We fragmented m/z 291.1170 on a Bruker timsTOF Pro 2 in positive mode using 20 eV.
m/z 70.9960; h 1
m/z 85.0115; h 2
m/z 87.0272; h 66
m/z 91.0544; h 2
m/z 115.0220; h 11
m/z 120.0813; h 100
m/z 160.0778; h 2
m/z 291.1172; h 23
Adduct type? [M+H]+. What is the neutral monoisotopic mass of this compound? 290.1089. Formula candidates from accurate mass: C10H21F3N2S2 (-0.4 ppm), C15H18N2O2S (+2.8 ppm), C8H15FN8OS (+8.2 ppm), C8H19FN2O8 (-9.7 ppm); 38 CHNOPSFCl formulas within 10 ppm. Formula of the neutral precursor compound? C15H18N2O2S. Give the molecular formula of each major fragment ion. 120.0813 C8H10N+, 115.0220 C5H7OS+, 87.0272 C4H7S+. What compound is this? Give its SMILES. C1(=O)CN(C(=O)C2(SC)CC2)Cc2ccccc2N1C. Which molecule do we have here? 1-methyl-4-[1-(methylsulfanyl)cyclopropanecarbonyl]-2,3,4,5-tetrahydro-1H-1,4-benzodiazepin-2-one.
